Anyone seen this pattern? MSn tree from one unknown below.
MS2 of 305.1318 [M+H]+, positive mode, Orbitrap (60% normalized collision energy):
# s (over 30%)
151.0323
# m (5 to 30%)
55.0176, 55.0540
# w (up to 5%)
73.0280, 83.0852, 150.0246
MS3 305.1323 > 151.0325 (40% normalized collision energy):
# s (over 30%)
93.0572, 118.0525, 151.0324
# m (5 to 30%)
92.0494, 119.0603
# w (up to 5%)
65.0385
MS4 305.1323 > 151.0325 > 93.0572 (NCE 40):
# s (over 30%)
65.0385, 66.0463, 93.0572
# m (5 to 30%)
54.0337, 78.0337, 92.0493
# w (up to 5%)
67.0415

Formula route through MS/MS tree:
C16H21N2O2S+ -(C9H14O2)-> C7H7N2S+
Question: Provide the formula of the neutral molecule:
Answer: C16H20N2O2S
Question: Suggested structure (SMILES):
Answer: O=C(O)CCSc1nc2ccccc2n1C1CCCCC1
